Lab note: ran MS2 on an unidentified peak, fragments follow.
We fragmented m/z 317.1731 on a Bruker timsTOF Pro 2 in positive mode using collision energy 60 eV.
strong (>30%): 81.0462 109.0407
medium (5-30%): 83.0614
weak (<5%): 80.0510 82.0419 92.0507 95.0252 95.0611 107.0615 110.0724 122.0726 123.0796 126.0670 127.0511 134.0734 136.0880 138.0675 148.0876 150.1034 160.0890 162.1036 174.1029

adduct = [M+H]+
precursor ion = C15H21N6O2+
formula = C15H20N6O2
groups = amide; imidazole
smiles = C1CC(CNC(=O)c2cncn2C)OC1c1nc(C2CC2)n[nH]1
